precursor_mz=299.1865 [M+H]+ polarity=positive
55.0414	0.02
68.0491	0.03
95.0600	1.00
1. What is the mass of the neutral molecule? 298.1794
2. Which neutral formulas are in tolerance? C17H22N4O (-0.5 ppm), C9H24ClFN8 (-1.4 ppm), C9H26N6O3S (+1.7 ppm), C12H22F4N4 (+3.9 ppm), C16H26O5 (+4.0 ppm); 10 CHNOPSFCl formulas within 5 ppm
3. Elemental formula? C17H22N4O
4. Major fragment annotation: 95.0600 C5H7N2+
5. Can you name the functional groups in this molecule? amide; tertiary amine; benzene ring; piperazine; pyrazole
6. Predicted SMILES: Cn1nccc1CN1CCN(C(=O)Cc2ccccc2)CC1
7. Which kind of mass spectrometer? Orbitrap ID-X
8. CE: NCE 60
